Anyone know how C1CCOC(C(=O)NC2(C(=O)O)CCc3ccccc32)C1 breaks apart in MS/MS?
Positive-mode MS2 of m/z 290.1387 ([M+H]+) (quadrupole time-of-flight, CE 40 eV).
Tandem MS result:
77.040 (2, C6H5+), 79.055 (3, C6H7+), 85.066 (44, C5H9O+), 91.055 (8, C7H7+), 105.071 (9, C8H9+), 115.055 (100, C9H7+), 117.071 (16, C9H9+), 130.088 (4, C6H12NO2+), 132.082 (4, C9H10N+), 133.065 (80, C9H9O+), 161.060 (11, C10H9O2+)
